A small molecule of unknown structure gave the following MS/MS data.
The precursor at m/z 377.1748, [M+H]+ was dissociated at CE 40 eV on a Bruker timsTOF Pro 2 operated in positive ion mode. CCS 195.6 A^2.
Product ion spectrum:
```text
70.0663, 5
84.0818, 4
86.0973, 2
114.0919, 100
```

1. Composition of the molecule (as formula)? C19H25ClN4O2
2. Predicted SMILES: c1(NC(=O)C(C)(C)c2ccccc2Cl)cnn(CCN2CCOCC2)c1
